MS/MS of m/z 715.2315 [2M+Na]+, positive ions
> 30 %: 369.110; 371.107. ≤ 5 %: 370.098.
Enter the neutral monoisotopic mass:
346.1197
Formula:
C17H19ClN4O2
Instrument:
Bruker timsTOF Pro 2
Which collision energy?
stepped 20/40/60 eV
Collision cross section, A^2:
241.8
